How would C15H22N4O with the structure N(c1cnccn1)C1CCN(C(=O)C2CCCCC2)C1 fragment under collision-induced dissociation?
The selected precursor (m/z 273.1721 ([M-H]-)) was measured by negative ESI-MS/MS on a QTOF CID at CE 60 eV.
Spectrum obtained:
- intense (> 30 %): 94.0413 93.0458
- moderate (5–30 %): 118.0434 107.0599 91.0301 79.0304
- faint (≤ 5 %): 126.0924 149.1111 132.0562 138.0901
Collision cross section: 173.1
